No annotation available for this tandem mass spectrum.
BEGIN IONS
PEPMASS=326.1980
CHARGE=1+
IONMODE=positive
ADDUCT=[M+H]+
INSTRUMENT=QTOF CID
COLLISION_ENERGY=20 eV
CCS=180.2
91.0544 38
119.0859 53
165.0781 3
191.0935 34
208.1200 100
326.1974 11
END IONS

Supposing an [M+H]+ ion, M works out to 326.1980 - 1.0073 = 325.1907 Da.
Exam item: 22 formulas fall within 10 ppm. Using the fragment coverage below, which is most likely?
C18H23N5O +1.4 ppm, 99%
C15H24FN5O2 -2.1 ppm, 99%
C18H31NS2 +2.9 ppm, 84%
C15H27N5OS -8.9 ppm, 99%
Tied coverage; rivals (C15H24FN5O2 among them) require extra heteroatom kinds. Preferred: C18H23N5O, +1.4 ppm, RDBE 10.
Working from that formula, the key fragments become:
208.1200 C9H14N5O+, loss of C9H10
191.0935 C9H11N4O+, loss of C9H13N
119.0859 C9H11+, loss of C9H13N5O
91.0544 C7H7+, loss of C11H17N5O; benzyl/tropylium
Annotated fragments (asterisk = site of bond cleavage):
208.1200 *N1CCN(c2ccc(C(N)=O)nn2)CC1
119.0859 *C(CC)c1ccccc1
91.0544 *C(*)c1ccccc1
Verdict: CCC(c1ccccc1)N1CCN(c2ccc(C(N)=O)nn2)CC1 (formula C18H23N5O).
